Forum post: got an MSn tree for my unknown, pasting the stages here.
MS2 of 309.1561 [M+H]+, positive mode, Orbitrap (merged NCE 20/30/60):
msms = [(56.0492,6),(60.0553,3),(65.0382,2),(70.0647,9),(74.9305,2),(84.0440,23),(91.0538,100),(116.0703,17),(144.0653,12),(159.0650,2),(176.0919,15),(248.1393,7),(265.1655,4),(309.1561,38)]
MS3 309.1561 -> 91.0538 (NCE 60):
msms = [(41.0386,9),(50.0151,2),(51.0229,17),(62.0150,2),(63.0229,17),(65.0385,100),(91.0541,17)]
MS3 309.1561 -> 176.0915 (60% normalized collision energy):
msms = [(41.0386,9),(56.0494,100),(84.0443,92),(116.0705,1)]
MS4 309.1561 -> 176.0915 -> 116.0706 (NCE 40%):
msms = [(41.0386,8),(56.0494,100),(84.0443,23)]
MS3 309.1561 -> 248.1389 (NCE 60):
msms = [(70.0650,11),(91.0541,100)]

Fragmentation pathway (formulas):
C14H21N4O4+ -(C7H14N4O4)-> C7H7+
C14H21N4O4+ -(C7H7N3)-> C7H14NO4+ -(C2H4O2)-> C5H10NO2+
C14H21N4O4+ -(CH3NO2)-> C13H18N3O2+
FORMULA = C14H20N4O4
SMILES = NC(N)=NCCCC(NC(=O)OCc1ccccc1)C(=O)O
